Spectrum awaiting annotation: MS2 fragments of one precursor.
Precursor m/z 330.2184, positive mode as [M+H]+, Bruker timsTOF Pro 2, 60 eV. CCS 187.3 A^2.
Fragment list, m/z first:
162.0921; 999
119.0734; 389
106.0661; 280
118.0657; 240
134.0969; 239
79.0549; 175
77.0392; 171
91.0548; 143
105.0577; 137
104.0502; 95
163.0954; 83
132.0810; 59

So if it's [M+H]+, the molecule itself is 330.2184 - 1.0073 = 329.2111 Da.
Entry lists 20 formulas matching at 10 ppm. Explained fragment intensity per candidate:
C19H27N3O2 +2.4 ppm, 88%
C14H28ClN7 +5.0 ppm, 75%
C12H24FN9O +7.1 ppm, 88%
C24H27N -9.8 ppm, 55%
Result: C19H27N3O2 (+2.4 ppm, RDBE 8). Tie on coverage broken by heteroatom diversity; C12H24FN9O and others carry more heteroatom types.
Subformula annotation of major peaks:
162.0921 C10H12NO+, loss of C9H16N2O
134.0969 C9H12N+, loss of C10H16N2O2
119.0734 C8H9N+, loss of C11H19N2O2
118.0657 C8H8N+, loss of C11H20N2O2
106.0661 C7H8N+, loss of C12H20N2O2
105.0577 C7H7N+, loss of C12H21N2O2
91.0548 C7H7+, loss of C12H21N3O2
79.0549 C6H7+, loss of C13H21N3O2
77.0392 C6H5+, loss of C13H23N3O2; phenyl
Substructures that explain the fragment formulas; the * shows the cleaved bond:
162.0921 *C(=O)c1ccc(N(C)CC)cc1
134.0969 *c1ccc(N(C)CC)cc1
106.0661 *c1ccc(N(*)C)cc1
105.0577 *c1ccc(N(*)C)cc1
We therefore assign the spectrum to CCN(C)c1ccc(C(=O)N2CCC(NC(=O)C3CC3)CC2)cc1, a compound of formula C19H27N3O2.
